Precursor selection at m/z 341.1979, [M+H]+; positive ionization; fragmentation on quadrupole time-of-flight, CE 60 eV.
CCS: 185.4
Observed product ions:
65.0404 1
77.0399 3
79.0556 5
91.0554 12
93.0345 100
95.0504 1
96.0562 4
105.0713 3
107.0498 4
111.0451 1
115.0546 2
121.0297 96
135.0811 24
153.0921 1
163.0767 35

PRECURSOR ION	C19H25N4O2+
FRAGMENTS	163.0767 C10H11O2+; 135.0811 C9H11O+; 121.0297 C7H5O2+; 93.0345 C6H5O+; 91.0554 C7H7+
FORMULA	C19H24N4O2
GROUPS	amide; aniline nitrogen; benzene ring; piperidine
SMILES	CCCOc1cccc(C(=O)N2CCC(Nc3cccnn3)CC2)c1
